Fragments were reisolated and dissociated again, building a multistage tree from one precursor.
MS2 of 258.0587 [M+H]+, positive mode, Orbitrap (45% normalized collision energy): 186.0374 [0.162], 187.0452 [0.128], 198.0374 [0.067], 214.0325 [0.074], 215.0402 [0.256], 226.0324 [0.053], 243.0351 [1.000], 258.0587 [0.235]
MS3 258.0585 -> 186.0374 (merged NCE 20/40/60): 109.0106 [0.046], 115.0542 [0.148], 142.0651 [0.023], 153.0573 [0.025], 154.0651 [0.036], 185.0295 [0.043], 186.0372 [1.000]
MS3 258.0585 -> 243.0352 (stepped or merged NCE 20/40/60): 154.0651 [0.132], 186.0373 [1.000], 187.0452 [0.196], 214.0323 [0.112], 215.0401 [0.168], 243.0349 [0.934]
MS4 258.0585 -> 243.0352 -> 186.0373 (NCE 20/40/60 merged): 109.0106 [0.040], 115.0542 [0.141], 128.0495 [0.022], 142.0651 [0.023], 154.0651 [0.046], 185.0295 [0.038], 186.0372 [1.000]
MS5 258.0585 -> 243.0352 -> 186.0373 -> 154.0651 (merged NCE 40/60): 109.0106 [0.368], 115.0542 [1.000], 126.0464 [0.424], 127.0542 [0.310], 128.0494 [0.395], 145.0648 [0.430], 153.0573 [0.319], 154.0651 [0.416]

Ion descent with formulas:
C14H12NO2S+ -(CH3)-> C13H9NO2S+
Question: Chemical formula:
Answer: C14H11NO2S
Question: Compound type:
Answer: Benzenoids > Phenols > Methoxyphenols
Question: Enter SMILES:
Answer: COc1cc(-c2nc3ccccc3s2)ccc1O
